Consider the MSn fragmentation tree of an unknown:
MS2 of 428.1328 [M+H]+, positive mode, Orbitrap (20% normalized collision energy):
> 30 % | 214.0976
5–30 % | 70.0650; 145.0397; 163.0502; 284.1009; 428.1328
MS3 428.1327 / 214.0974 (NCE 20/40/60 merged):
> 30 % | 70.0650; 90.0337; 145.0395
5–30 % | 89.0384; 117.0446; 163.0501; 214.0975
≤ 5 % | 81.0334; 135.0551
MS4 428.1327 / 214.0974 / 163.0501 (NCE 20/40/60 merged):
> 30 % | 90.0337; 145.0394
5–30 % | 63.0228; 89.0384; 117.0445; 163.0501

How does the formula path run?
C21H17F3N5O2+, minus C9H5F3N2O gives C12H12N3O+
1. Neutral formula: C21H16F3N5O2
2. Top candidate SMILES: O=C(c1n[nH]c2ccccc12)N1CCCC1c1nc(-c2cccc(C(F)(F)F)c2)no1
3. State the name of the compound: 3-(2-{3-[3-(TRIFLUOROMETHYL)PHENYL]-1,2,4-OXADIAZOL-5-YL}PYRROLIDINE-1-CARBONYL)-1H-INDAZOLE
